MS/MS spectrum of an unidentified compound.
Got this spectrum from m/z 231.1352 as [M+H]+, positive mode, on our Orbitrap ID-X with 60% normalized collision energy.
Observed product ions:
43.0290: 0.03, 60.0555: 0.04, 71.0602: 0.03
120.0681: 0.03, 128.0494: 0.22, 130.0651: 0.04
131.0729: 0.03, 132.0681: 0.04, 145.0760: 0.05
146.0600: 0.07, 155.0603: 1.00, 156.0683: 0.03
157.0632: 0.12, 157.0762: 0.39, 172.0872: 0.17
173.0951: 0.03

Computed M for [M+H]+: 231.1352 - 1.0073 = 230.1279
Got 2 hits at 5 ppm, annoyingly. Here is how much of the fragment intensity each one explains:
C11H14N6 -0.3 ppm, 97%
C13H17F3 -1.4 ppm, 0%
Alternative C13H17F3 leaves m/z 155.0603 unexplained; C11H14N6 annotates it as C10H7N2+.
Record: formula C11H14N6; mass accuracy -0.3 ppm; RDBE 8; chosen by fragment support.
Fragment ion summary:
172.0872 C10H10N3+, loss of CH5N3
157.0762 C10H9N2+, loss of CH6N4
157.0632 C9H7N3+, loss of C2H8N3
155.0603 C10H7N2+, loss of CH8N4
145.0760 C9H9N2+, loss of C2H6N4
132.0681 C8H8N2+, loss of C3H7N4
130.0651 C9H8N+, loss of C2H7N5
128.0494 C9H6N+, loss of C2H9N5
60.0555 CH6N3+, loss of C10H9N3
What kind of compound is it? Benzenoids / Indanes
This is Sardomozide (C11H14N6): N=C(N)c1cccc2c1CCC2=NN=C(N)N
